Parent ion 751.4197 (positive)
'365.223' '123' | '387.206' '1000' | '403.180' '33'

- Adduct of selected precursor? [2M+Na]+
- Assigned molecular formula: C23H28N2O2
- Determine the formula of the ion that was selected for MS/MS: C46H56N4NaO4+
- Which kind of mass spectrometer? Bruker timsTOF Pro 2
- Energy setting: 40 eV
- Collision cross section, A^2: 269.6
